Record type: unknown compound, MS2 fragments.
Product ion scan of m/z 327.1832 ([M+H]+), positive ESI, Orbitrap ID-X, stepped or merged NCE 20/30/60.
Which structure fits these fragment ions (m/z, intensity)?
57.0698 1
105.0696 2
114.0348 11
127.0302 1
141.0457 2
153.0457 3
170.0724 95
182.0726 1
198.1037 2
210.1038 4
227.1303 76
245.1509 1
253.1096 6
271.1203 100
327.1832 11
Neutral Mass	326.1754
Precursor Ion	C15H24FN4O3+
Fragments	271.1203 C11H16FN4O3+, 253.1096 C11H14FN4O2+, 227.1303 C10H16FN4O+, 210.1038 C10H13FN3O+, 170.0724 C7H9FN3O+
Neutral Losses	C4H8 (butene) to 271.1203; C5H8O2 (a Boc group, as isobutene + CO2) to 227.1303
Formula	C15H23FN4O3
Rdbe	6
Groups	carbamate; pyrimidine; aryl fluoride
Smiles	CC(C)(C)OC(=O)N1CC(CN(C)c2nc(C)c(F)c(=O)[nH]2)C1
